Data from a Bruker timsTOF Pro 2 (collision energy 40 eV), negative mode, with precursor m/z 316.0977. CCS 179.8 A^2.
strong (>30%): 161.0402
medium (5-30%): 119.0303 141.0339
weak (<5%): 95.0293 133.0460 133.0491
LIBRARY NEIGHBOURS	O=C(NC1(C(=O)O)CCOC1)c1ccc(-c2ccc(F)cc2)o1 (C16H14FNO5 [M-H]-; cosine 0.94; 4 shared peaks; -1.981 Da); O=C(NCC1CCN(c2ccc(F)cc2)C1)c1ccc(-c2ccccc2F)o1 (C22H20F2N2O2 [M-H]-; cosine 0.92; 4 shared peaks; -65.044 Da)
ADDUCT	[M-H]-
CANDIDATE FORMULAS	C14H16N5O2P (+2.6 ppm), C17H16FNO4 (-4.3 ppm), C8H21ClN5O4P (+9.5 ppm); 55 CHNOPSFCl formulas within 10 ppm
FORMULA	C17H16FNO4
SMILES	CC1(C(=O)O)CCN(C(=O)c2ccc(-c3ccc(F)cc3)o2)C1
